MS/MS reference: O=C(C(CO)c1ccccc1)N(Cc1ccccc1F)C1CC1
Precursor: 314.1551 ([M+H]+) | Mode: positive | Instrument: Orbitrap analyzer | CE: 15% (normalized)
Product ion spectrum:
+++ (>30%): 109.0447 [C7H6F+],166.1025 [C10H13FN+],314.1549 [C19H21FNO2+] | ++ (5-30%): 121.0647 [C8H9O+],296.1445 [C19H19FNO+] | + (<5%): 58.0651 [C3H8N+],70.0650 [C4H8N+],164.0870 [C10H11FN+],199.0916,268.1492 [C18H19FN+]
